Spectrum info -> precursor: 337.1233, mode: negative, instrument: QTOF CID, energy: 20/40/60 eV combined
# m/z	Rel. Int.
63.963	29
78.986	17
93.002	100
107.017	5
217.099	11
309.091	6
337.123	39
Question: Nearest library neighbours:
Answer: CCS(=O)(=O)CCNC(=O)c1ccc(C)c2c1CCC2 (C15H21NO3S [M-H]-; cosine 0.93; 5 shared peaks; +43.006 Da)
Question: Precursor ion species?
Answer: [M-H]-
Question: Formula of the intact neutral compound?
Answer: C16H22N2O4S
Question: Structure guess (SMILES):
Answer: CCS(=O)(=O)CCNC(=O)c1ccc(N2CCCCC2=O)cc1
